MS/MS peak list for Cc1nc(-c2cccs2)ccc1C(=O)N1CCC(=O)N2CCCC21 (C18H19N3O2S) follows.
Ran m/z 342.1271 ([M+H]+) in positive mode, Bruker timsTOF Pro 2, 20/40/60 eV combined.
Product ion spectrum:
[202.0330,100] [C11H8NOS+],[273.0699,89] [C14H13N2O2S+],[231.0594,63] [C12H11N2OS+],[174.0379,56] [C10H8NS+],[342.1274,19] [C18H20N3O2S+]
[147.0271,16],[204.0381,9] [C10H8N2OS+],[173.0301,6] [C10H7NS+],[275.0674,6] [C17H11N2S+],[233.0571,4]
[176.0379,4],[130.0659,2]
